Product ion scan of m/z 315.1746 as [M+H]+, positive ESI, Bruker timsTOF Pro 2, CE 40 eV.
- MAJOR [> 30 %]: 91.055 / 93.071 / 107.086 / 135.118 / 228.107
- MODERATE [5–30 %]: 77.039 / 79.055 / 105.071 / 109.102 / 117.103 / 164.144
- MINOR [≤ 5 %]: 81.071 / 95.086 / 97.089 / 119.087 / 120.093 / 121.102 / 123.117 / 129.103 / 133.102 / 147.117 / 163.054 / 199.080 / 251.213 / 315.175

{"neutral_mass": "314.1664", "fragments": "228.107 C11H18NO2S+, 164.144 C11H18N+, 135.118 C10H15+, 107.086 C8H11+, 93.071 C7H9+, 91.055 C7H7+, 79.055 C6H7+, 77.039 C6H5+", "formula": "C15H26N2O3S", "smiles": "CCCNC(=O)CN1C2CC3CCC2(CS1(=O)=O)C3(C)C"}
